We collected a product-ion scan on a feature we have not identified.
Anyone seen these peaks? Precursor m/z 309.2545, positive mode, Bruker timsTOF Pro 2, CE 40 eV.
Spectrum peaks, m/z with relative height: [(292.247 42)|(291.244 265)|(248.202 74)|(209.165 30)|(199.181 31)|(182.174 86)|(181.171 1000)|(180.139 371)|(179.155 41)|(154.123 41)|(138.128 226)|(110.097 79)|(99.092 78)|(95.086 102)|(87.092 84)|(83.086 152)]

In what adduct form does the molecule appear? [M+H]+. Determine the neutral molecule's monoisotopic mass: 308.2464. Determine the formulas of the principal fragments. 291.244 C18H31N2O+, 181.171 C11H21N2+, 180.139 C11H18NO+. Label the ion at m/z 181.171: C11H21N2+. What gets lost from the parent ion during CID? H2O (water) to 291.244. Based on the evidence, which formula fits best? C18H32N2O2. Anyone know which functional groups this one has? amide, alcohol, tertiary amine, piperazine. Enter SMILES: C1CCCC(O)(CN2CCN(C(=O)CC3CCCC3)CC2)C1. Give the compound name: 2-cyclopentyl-1-{4-[(1-hydroxycyclohexyl)methyl]piperazin-1-yl}ethan-1-one.
